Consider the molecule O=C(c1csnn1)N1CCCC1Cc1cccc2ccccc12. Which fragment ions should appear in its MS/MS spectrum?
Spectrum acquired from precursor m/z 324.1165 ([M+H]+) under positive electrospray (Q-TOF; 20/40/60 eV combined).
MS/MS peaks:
m/z 115.055, intensità 15
m/z 141.070, intensità 80 <C11H9+>
m/z 142.007, intensità 19 <C4H4N3OS+>
m/z 152.062, intensità 10 <C12H8+>
m/z 153.070, intensità 17 <C12H9+>
m/z 165.070, intensità 30 <C13H9+>
m/z 166.077, intensità 15 <C13H10+>
m/z 167.085, intensità 24 <C13H11+>
m/z 180.093, intensità 13 <C14H12+>
m/z 182.039, intensità 23 <C7H8N3OS+>
m/z 195.117, intensità 100 <C15H15+>
m/z 324.117, intensità 16 <C18H18N3OS+>
